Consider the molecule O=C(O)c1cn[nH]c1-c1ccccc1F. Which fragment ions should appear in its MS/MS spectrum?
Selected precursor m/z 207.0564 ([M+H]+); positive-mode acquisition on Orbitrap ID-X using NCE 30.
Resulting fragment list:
#|mass/charge|I
1|116.0494|8
2|134.0599|4
3|136.0556|9
4|143.0603|4
5|162.0349|3
6|163.0665|27
7|187.0502|5
8|189.0458|100
9|207.0564|28
